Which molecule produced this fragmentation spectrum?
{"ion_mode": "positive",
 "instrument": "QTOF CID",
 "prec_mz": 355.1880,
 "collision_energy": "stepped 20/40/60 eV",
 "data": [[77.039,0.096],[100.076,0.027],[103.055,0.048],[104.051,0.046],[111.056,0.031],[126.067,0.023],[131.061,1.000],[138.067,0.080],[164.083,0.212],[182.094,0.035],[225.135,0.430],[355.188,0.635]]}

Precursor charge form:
[M+H]+
Write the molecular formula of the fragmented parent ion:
C18H23N6O2+
Annotate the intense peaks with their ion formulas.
225.135 C10H17N4O2+, 164.083 C8H10N3O+, 131.061 C8H7N2+
Composition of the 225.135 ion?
C10H17N4O2+
Any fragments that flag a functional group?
100.076 = methylene-morpholinium, 77.039 = phenyl
Write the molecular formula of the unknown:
C18H22N6O2
Hydrogen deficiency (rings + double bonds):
11
Present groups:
tertiary amine, aniline nitrogen, benzene ring, morpholine, pyrazole
Structure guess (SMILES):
Cn1ccnc(NCC2CN(Cc3ccc4cn[nH]c4c3)CCO2)c1=O
